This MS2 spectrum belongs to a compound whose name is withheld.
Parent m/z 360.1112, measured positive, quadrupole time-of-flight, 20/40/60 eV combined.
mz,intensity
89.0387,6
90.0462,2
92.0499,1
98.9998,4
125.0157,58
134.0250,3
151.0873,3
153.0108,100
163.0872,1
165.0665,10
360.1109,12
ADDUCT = [M+H]+
NEUTRAL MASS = 359.1037
PRECURSOR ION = C18H19ClN3O3+
FRAGMENTS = 165.0665 C8H9N2O2+, 153.0108 C8H6ClO+, 151.0873 C8H11N2O+, 134.0250 C7H4NO2+, 125.0157 C7H6Cl+, 89.0387 C7H5+
DIAGNOSTIC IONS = 125.0157 = chlorobenzyl
FORMULA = C18H18ClN3O3
RDBE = 11
GROUPS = amide; benzene ring; pyrrolidine; aryl chloride
SMILES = CNC(=O)c1ncoc1C1C2CC1N(C(=O)c1cc(Cl)ccc1C)C2
